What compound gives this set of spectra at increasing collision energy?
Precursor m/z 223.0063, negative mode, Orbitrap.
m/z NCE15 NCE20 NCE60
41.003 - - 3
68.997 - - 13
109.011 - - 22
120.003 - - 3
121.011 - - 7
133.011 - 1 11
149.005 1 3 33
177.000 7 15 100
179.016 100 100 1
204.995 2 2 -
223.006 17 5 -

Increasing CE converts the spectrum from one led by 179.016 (C9H7O2S-) to one led by 177.000 (C9H5O2S-).
- which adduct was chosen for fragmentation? [M-H]-
- Which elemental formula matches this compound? C10H8O4S
- Structure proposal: O=C(O)C(O)c1ccc(O)c2ccsc12
- Give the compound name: 2-Hydroxy-2-(4-hydroxybenzo[b]thiophen-7-yl)acetic acid
